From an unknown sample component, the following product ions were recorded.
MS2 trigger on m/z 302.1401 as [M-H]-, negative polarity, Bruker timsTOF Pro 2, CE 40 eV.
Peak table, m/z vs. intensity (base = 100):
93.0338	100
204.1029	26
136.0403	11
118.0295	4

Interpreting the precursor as [M-H]- gives M = 302.1401 + 1.0073, i.e. 303.1474 Da.
23 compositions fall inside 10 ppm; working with C17H21NO4 (+1.0 ppm; RDBE 8).
Going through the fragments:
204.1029 C12H14NO2-, loss of C5H6O2
136.0403 C7H6NO2-, loss of C10H14O2
118.0295 C7H4NO-, loss of C10H16O3
93.0338 C6H5O-, loss of C11H15NO3
Structure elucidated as CC1(C(=O)O)CCN(C(=O)c2ccccc2OCC2CC2)C1; its formula is C17H21NO4.
